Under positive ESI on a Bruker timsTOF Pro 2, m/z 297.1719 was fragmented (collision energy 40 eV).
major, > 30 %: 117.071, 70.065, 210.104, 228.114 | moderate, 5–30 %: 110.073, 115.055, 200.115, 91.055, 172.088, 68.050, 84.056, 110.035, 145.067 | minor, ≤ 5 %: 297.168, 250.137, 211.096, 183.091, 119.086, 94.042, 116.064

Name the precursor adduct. [M+H]+. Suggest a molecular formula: C17H20N4O. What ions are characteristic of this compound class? 70.065 = pyrrolinium (proline/pyrrolidine immonium). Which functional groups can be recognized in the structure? amide, secondary amine, benzene ring, pyrrolidine, pyrazole. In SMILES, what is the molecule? O=C(Nc1ccn(C2CCNC2)n1)C1(c2ccccc2)CC1.
